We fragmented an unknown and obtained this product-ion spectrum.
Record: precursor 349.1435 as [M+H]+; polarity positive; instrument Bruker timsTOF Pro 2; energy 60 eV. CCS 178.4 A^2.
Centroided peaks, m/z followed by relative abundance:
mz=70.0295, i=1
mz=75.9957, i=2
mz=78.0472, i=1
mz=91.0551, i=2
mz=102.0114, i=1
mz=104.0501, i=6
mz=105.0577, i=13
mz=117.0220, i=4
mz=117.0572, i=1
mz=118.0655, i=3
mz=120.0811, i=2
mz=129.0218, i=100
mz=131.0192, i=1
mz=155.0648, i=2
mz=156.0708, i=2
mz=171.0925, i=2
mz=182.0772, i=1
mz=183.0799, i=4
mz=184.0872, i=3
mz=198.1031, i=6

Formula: C17H21ClN4O2
Name: N-[(4-chloro-1-methyl-1H-pyrazol-5-yl)methyl]-2-methyl-5-(morpholine-4-carbonyl)aniline
Smiles: c1(Cl)cnn(C)c1CNc1cc(C(=O)N2CCOCC2)ccc1C
